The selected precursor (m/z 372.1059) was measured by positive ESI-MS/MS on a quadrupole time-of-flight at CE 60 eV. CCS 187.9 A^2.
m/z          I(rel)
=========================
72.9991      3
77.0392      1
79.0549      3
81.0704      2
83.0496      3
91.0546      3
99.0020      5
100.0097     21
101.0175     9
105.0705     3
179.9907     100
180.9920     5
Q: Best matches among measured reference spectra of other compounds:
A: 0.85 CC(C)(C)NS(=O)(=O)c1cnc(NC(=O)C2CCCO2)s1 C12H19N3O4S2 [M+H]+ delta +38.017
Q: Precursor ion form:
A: [M+H]+
Q: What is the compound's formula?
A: C15H21N3O4S2
Q: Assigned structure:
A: CC(=O)Nc1ncc(S(=O)(=O)NC2C3CCOC3C23CCCC3)s1
Q: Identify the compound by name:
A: N-[5-({4-oxaspiro[bicyclo[3.2.0]heptane-6,1'-cyclopentan]-7-yl}sulfamoyl)-1,3-thiazol-2-yl]acetamide
